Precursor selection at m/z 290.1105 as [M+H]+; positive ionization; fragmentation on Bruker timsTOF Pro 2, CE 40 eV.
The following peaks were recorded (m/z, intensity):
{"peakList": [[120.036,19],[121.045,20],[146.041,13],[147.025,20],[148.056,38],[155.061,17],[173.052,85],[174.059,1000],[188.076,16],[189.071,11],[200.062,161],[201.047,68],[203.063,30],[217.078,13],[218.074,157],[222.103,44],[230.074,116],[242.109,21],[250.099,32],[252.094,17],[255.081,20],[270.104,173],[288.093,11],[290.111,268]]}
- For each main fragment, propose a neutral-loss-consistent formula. 270.104 C15H13FN3O+, 218.074 C11H9FN3O+, 200.062 C11H7FN3+
- Can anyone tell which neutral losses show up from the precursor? FH (hydrogen fluoride) to 270.104
- What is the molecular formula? C15H13F2N3O
- Ring/double-bond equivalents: 10
- Annotated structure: O=C(NCC1(F)CC1)c1ccc(-c2cncnc2)cc1F
